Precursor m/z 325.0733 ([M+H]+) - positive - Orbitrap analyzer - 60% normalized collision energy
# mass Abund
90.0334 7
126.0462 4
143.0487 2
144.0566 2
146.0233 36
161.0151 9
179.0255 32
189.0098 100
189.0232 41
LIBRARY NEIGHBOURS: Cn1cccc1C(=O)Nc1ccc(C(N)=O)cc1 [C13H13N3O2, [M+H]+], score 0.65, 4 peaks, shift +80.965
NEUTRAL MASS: 324.0666
CANDIDATE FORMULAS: C18H13ClN2O2 (-1.6 ppm), C10H16F4O5S (+1.7 ppm), C12H13F4N2O2P (+2.9 ppm), C14H14FN2O4P (-4.6 ppm); 42 CHNOPSFCl formulas within 5 ppm
FORMULA: C18H13ClN2O2
FRAGMENTS: 189.0098 C11H6ClO+; 161.0151 C10H6Cl+; 146.0233 C8H4NO2+
SMILES: c1cccc(NC(=O)c2cccc3c(Cl)cccc23)c1C(N)=O
